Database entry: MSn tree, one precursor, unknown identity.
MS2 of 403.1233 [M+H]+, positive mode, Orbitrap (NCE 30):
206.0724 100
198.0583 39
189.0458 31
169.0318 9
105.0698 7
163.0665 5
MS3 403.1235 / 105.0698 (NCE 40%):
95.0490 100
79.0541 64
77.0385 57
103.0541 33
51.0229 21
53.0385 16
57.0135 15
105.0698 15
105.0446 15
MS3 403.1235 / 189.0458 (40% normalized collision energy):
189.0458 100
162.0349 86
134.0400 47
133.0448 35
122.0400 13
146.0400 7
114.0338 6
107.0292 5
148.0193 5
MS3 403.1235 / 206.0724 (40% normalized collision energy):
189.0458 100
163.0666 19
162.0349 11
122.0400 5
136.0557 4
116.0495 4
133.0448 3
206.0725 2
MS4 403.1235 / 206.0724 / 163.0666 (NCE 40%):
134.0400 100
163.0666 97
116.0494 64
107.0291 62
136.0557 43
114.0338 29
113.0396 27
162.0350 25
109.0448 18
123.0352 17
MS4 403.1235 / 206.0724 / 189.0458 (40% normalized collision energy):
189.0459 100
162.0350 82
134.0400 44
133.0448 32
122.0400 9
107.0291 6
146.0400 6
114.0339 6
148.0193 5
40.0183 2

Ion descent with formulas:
C19H20FN4O3S+, minus C11H11FN4O3S gives C8H9+
C19H20FN4O3S+, minus C9H14N2O2S gives C10H6FN2O+
C19H20FN4O3S+, minus C9H11NO2S gives C10H9FN3O+, minus CHNO gives C9H8FN2+
C19H20FN4O3S+, minus C9H11NO2S gives C10H9FN3O+, minus H3N gives C10H6FN2O+
Neutral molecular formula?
C19H19FN4O3S
Write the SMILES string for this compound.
CNS(=O)(=O)c1cccc(C(C)NC(=O)c2cn[nH]c2-c2ccccc2F)c1
